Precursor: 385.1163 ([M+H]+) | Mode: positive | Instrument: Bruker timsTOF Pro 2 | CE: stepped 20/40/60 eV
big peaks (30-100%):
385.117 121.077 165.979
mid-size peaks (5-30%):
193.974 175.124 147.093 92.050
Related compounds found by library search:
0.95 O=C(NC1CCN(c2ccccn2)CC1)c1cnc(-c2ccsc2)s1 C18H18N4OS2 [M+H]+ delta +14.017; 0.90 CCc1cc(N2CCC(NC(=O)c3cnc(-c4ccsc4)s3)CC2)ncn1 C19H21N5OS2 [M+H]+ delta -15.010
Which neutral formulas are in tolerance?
C15H23ClF2N2O3S (+1.1 ppm), C19H20N4OS2 (+3.0 ppm), C21H21ClN2OS (+7.1 ppm); 163 CHNOPSFCl formulas within 10 ppm
Proposed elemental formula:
C19H20N4OS2
Fragmentation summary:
193.974 C8H4NOS2+; 165.979 C7H4NS2+; 121.077 C7H9N2+
Can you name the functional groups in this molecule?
amide; pyridine; piperidine; thiophene; thiazole
Molecule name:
N-[1-(6-methylpyridin-2-yl)piperidin-4-yl]-2-(thiophen-3-yl)-1,3-thiazole-5-carboxamide
Identify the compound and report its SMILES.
N1(c2cccc(C)n2)CCC(NC(=O)c2cnc(-c3ccsc3)s2)CC1
